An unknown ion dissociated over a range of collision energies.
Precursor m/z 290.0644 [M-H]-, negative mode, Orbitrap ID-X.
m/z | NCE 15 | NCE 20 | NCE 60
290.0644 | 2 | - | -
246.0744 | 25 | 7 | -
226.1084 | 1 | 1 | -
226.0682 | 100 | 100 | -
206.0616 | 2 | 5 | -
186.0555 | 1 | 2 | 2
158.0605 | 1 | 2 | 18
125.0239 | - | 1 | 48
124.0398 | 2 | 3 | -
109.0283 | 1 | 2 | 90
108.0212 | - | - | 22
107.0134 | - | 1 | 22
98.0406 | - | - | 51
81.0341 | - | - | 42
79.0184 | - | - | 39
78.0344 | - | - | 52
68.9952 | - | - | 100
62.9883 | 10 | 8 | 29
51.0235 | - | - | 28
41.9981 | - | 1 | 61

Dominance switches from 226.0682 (C11H10F2NO2-) to 68.9952 (CF3-) across the collision energy range.
Top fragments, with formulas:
246.0744 C11H11F3NO2-, 226.0682 C11H10F2NO2-, 158.0605 C10H8NO-, 125.0239 C6H5O3-, 108.0212 C6H4O2-, 107.0134 C6H3O2-, 81.0341 C5H5O-, 79.0184 C5H3O-
What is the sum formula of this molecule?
C12H12F3NO4
Propose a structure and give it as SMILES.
Cc1ccc(C(=O)N2CCC(C(=O)O)(C(F)(F)F)C2)o1
